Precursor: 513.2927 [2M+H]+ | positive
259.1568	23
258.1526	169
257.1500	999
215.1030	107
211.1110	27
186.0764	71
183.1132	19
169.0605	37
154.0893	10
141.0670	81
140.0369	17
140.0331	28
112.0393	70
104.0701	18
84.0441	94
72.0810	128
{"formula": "C12H20N2O4", "precursor_ion": "C24H41N4O8+", "fragments": "257.1500 C12H21N2O4+; 215.1030 C9H15N2O4+; 186.0764 C8H12NO4+; 169.0605 C7H9N2O3+; 141.0670 C6H9N2O2+; 112.0393 C5H6NO2+; 84.0441 C4H6NO+; 72.0810 C4H10N+", "smiles": "CCOC(=O)CNC(=O)C1CC(=O)N(C(C)C)C1", "instrument": "Bruker timsTOF Pro 2", "collision_energy": "20/40/60 eV combined", "ccs": "224.9"}
